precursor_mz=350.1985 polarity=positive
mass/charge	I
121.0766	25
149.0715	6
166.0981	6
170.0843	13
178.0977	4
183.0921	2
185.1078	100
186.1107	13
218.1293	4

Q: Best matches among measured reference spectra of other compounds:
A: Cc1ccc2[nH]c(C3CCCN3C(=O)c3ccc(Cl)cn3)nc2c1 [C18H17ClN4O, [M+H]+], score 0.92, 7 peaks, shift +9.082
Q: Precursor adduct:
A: [M+H]+
Q: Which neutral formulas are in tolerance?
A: C19H28ClN3O (-2.5 ppm), C20H23N5O (+2.8 ppm), C12H27F4N5S (-3.2 ppm), C15H29FN3O3P (-5.2 ppm); 27 CHNOPSFCl formulas within 10 ppm
Q: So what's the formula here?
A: C20H23N5O
Q: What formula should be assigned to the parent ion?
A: C20H24N5O+
Q: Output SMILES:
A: Cc1ccc2[nH]c(C3CCCN3C(=O)c3cc(N(C)C)ccn3)nc2c1
Q: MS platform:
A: Bruker timsTOF Pro 2
Q: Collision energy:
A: 40 eV
Q: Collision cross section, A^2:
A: 189.9
